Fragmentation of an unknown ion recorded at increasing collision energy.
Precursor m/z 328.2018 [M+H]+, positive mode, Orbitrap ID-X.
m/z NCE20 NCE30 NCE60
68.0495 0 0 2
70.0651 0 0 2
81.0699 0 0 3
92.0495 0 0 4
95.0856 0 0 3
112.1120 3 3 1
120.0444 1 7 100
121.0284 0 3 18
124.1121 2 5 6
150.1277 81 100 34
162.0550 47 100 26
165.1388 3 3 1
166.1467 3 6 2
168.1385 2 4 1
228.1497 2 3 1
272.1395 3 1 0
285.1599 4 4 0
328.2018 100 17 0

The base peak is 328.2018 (C19H26N3O2+) when the collision energy is low and 120.0444 (C7H6NO+) when it is high.
Q: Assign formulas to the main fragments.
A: 162.0550 C9H8NO2+; 150.1277 C10H16N+; 120.0444 C7H6NO+
Q: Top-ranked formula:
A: C19H25N3O2
Q: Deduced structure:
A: c1cc(NC(C)=O)ccc1C(=O)N1CC(N2CC3CCCC3C2)C1
